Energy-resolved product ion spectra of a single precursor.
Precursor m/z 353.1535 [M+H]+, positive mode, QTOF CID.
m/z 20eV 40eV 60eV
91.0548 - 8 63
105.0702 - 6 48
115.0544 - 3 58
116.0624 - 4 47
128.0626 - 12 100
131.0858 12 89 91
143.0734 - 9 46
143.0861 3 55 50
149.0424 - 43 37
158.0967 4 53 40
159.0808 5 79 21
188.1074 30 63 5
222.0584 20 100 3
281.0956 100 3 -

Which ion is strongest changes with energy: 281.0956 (C13H17N2O3S+) at the low end, 128.0626 (C10H8+) at the high end.
{"fragments": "281.0956 C13H17N2O3S+, 222.0584 C11H12NO2S+, 188.1074 C12H14NO+, 159.0808 C11H11O+, 158.0967 C11H12N+, 143.0861 C11H11+, 143.0734 C10H9N+, 131.0858 C10H11+", "formula": "C17H24N2O4S", "smiles": "Cc1cccc(C2CN(S(=O)(=O)N(C)CC3CC3)CC2C(=O)O)c1"}
